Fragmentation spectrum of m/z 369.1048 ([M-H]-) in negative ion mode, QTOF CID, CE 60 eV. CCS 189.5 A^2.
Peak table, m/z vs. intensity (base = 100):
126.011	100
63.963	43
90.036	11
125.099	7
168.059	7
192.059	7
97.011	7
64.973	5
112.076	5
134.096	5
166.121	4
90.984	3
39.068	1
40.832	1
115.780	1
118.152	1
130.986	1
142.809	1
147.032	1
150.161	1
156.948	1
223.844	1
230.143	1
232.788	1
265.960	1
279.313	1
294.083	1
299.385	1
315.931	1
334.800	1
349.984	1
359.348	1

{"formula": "C17H23ClN2O3S", "rdbe": "7", "groups": "amide, sulfone, aniline nitrogen, benzene ring, piperidine, aryl chloride", "name": "N-[1-(2-chlorophenyl)piperidin-3-yl]-1,1-dioxo-1lambda6-thiane-4-carboxamide", "smiles": "O=C(NC1CCCN(c2ccccc2Cl)C1)C1CCS(=O)(=O)CC1"}
